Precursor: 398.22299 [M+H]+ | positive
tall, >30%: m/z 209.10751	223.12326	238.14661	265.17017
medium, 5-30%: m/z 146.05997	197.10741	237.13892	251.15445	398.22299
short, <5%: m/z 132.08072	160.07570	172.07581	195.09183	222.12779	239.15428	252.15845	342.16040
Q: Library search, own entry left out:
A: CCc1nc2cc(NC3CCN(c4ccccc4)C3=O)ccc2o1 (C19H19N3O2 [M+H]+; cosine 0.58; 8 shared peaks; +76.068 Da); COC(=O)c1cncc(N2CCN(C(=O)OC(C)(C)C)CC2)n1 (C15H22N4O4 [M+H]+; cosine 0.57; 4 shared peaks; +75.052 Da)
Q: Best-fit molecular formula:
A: C26H27N3O
Q: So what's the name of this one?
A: STAT5-IN-2
Q: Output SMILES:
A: C(COc1ccc2[nH]ccc2c1)N1CCC(C)(C)c2cc(-c3cccnc3)ccc21
Q: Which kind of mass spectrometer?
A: Orbitrap ID-X
Q: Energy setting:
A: 45% (normalized)
